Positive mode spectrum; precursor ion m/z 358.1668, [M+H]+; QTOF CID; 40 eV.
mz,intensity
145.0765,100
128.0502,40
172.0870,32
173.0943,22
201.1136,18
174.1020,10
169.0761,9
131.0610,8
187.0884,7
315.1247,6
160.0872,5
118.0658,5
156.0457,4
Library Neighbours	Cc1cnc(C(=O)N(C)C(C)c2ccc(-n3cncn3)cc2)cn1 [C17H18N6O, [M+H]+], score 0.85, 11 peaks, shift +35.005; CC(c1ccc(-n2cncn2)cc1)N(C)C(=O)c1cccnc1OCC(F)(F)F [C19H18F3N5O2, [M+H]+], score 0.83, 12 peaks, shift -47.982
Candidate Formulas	C21H19N5O (+1.6 ppm), C18H20FN5O2 (-1.6 ppm), C9H22F2N9O2P (-1.9 ppm), C18H25F2NO2S (+5.9 ppm); 53 CHNOPSFCl formulas within 10 ppm
Formula	C21H19N5O
Fragments	172.0870 C10H10N3+, 145.0765 C9H9N2+, 128.0502 C9H6N+
Smiles	CC(c1ccc(-n2cncn2)cc1)N(C)C(=O)c1ccc2ccccc2n1
